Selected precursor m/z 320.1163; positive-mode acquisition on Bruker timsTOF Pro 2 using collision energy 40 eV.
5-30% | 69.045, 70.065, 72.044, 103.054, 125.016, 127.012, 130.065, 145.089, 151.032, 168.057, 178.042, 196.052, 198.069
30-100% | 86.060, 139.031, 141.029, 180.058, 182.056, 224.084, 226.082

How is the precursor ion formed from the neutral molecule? [M+H]+
Monoisotopic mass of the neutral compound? 319.1088
Molecular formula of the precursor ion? C16H19ClN3O2+
Substructure-indicative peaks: 125.016 = chlorobenzyl
Determine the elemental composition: C16H18ClN3O2
Rings/DBs: 9
Structure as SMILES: CC(C(=O)N1CCOC(c2ccc(Cl)cc2)C1)n1ccnc1
Common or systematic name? 1-[2-(4-chlorophenyl)morpholin-4-yl]-2-(1H-imidazol-1-yl)propan-1-one
